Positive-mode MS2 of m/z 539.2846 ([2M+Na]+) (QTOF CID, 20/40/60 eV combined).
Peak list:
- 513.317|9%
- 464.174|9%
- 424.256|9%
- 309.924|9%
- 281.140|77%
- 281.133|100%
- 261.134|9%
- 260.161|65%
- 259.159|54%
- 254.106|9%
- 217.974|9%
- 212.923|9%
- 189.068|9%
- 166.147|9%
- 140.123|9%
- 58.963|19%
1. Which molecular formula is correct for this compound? C14H18N4O
2. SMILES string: NCC(NC(=O)c1n[nH]c2ccc(C)cc12)C1CC1
